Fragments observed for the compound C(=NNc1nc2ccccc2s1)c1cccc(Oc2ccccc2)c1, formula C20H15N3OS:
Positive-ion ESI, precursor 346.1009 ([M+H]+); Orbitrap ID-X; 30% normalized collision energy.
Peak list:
strong (>30%): 149.0170 150.0248 198.0916
medium (5-30%): 151.0326 346.1013
